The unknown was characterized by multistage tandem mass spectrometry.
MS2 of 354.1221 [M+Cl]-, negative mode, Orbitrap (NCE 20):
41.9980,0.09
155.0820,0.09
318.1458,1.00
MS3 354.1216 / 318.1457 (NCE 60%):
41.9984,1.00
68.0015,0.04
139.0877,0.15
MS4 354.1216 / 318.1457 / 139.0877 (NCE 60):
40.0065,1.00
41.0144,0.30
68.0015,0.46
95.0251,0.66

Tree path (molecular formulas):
C16H21ClN3O4-, minus ClH gives C16H20N3O4-
formula: C16H21N3O4
smiles: CCC(CC)C(=O)Nc1nonc1-c1ccc(OC)c(OC)c1
name: N-[4-(3,4-dimethoxyphenyl)-1,2,5-oxadiazol-3-yl]-2-ethylbutanamide
